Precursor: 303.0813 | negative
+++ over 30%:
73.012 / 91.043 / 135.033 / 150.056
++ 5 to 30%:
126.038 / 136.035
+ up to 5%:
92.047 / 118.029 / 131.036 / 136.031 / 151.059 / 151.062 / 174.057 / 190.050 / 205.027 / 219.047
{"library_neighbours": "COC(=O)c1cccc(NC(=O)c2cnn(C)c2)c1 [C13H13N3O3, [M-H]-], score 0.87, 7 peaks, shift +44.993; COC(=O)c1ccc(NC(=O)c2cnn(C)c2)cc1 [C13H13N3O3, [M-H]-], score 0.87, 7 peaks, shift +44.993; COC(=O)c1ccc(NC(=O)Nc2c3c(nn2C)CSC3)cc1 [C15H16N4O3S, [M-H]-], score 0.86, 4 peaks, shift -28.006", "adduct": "[M-H]-", "formula": "C15H16N2O3S", "smiles": "COC(=O)c1ccc(NC(=O)CCc2csc(C)n2)cc1", "name": "methyl 4-[3-(2-methyl-1,3-thiazol-4-yl)propanamido]benzoate", "instrument": "Bruker timsTOF Pro 2", "collision_energy": "40 eV", "ccs": "178.7"}
